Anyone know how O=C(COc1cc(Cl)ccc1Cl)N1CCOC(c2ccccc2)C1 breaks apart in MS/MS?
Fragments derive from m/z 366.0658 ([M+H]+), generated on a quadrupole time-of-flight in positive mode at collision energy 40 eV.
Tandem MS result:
	91.0544 | 79
	105.0703 | 75
	117.0704 | 88
	120.0811 | 78
	132.0810 | 75
	146.0967 | 100
	164.1073 | 98
	174.9715 | 99
Collision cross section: 185.4
